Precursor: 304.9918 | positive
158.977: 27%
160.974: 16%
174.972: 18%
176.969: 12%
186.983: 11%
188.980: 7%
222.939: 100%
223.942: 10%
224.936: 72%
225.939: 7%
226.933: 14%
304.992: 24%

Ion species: [M+H]+
Which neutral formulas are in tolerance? C6H7ClF2N4O4S (+0.2 ppm), C8H4F4O8 (+1.0 ppm), C11H10Cl2N2O2S (+1.7 ppm); 70 CHNOPSFCl formulas within 10 ppm
Identify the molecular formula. C11H10Cl2N2O2S
Label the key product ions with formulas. 222.939 C7H5Cl2O2S+, 158.977 C7H5Cl2+
Please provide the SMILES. Cc1ccn(S(=O)(=O)c2ccc(Cl)c(C)c2Cl)n1
MS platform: Bruker timsTOF Pro 2
CE: 20 eV
Collision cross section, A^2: 157.8
